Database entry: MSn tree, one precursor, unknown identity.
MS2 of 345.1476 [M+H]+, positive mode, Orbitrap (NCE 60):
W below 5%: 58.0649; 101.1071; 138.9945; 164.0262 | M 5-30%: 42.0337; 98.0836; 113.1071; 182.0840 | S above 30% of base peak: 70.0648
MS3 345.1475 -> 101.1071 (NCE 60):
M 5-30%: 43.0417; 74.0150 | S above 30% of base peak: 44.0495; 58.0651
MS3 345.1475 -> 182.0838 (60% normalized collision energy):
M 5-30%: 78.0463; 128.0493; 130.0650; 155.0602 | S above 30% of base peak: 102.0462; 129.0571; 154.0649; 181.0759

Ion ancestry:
C18H22ClN4O+ -(C13H9ClN2O)-> C5H13N2+
C18H22ClN4O+ -(C6H12ClN2O)-> C12H10N2+
- Chemical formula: C18H21ClN4O
- Which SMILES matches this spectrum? CN1CCN(CC(C#N)Cc2cc(-c3ccccc3Cl)on2)CC1
